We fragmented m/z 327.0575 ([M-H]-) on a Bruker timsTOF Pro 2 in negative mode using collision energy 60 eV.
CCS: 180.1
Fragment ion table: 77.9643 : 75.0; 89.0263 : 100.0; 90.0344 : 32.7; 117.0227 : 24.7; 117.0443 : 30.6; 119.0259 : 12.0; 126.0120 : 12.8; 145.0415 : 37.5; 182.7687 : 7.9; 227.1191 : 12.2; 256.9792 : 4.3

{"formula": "C14H17ClN2O3S", "groups": "amide, sulfonamide, benzene ring, aryl chloride", "smiles": "NS(=O)(=O)c1ccc(C(=O)N2CC3CCCCC32)c(Cl)c1"}
